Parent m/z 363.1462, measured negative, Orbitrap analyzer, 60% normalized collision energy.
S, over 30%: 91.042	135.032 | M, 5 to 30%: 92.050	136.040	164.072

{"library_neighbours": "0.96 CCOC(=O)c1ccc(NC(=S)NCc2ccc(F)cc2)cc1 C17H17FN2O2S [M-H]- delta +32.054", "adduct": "[M-H]-", "neutral_mass": "364.1535", "candidate_formulas": "C20H20N4O3 (-0.2 ppm), C19H28Cl2F2 (-0.4 ppm), C15H21ClN8O (+2.2 ppm); 40 CHNOPSFCl formulas within 5 ppm", "formula": "C20H20N4O3", "smiles": "CCOC(=O)c1ccc(NC(=O)NCc2ccc(-n3cccn3)cc2)cc1"}
